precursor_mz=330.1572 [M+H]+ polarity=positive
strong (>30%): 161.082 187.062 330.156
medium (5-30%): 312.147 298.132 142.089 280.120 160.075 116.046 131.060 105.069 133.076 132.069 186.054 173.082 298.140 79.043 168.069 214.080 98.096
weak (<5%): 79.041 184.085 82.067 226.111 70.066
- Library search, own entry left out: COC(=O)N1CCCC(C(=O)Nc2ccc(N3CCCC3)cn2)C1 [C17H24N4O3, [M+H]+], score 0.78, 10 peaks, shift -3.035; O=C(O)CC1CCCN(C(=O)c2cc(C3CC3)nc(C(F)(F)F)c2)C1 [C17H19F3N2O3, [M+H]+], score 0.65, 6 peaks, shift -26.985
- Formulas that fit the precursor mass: C16H19N5O3 (+3.4 ppm), C11H25FN3O5P (-5.1 ppm), C21H19N3O (-8.8 ppm); 39 CHNOPSFCl formulas within 10 ppm
- Formula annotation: C16H19N5O3
- Connectivity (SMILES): COC(=O)N1CCCC(C(=O)Nc2cc(-c3ccncc3)n[nH]2)C1
- Which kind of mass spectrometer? Bruker timsTOF Pro 2
- CE: 40 eV
- Collision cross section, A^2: 183.3
